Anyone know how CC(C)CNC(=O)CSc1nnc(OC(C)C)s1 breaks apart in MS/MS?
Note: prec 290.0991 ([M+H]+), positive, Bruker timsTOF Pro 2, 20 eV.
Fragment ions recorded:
# Mass	relative abundance	assignment
174.9637	1.00	C4H3N2O2S2+
248.0530	0.59	C8H14N3O2S2+
74.0968	0.25	C4H12N+
176.9599	0.12
250.0489	0.06
290.0997	0.04	C11H20N3O2S2+
217.0103	0.04	C7H9N2O2S2+
146.9687	0.03	C3H3N2OS2+
